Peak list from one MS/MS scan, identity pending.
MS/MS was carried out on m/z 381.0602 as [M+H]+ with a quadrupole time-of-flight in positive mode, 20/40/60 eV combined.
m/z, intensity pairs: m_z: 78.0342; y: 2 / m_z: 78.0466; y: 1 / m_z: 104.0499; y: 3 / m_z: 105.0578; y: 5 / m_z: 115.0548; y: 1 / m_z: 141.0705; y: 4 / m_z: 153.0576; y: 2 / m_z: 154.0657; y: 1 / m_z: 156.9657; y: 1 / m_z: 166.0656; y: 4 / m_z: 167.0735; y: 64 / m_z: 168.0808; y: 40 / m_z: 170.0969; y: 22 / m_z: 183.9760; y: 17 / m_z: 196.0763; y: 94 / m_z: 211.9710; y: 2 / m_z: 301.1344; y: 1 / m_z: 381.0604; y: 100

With [M+H]+ as the ion type, we get M = 381.0602 - 1.0073 = 380.0529.
The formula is C20H17BrN2O (+1.3 ppm, RDBE 13).
Assigned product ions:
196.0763 C13H10NO+, loss of C7H8BrN
183.9760 C7H7BrN+, loss of C13H11NO
170.0969 C12H12N+, loss of C8H6BrNO
168.0808 C12H10N+, loss of C8H8BrNO
167.0735 C12H9N+, loss of C8H9BrNO
Each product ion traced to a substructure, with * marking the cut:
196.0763 *C(=O)c1cccc(-c2ccccn2)c1C
183.9760 *Nc1ccc(C)cc1Br
170.0969 *c1cccc(-c2ccccn2)c1C
168.0808 *c1cccc(-c2ccccn2)c1C
The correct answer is N-(2-bromo-4-methylphenyl)-2-methyl-3-(pyridin-2-yl)benzamide, C20H17BrN2O, SMILES Cc1ccc(NC(=O)c2cccc(-c3ccccn3)c2C)c(Br)c1.
